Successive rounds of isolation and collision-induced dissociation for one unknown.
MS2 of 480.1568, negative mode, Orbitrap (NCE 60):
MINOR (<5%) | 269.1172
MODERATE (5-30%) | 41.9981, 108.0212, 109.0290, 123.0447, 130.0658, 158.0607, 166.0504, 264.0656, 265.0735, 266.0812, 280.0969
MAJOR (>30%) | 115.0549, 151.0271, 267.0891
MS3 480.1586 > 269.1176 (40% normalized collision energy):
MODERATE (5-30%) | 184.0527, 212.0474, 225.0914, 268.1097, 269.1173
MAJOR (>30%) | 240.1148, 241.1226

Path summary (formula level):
C27H27ClNO5- -(C10H10ClNO2)-> C17H17O3-
1. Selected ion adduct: [M+Cl]-
2. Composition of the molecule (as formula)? C27H27NO5
3. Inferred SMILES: COc1ccc(C(=O)NC2(C(=O)O)Cc3ccccc3C2)cc1OCCc1cccc(C)c1
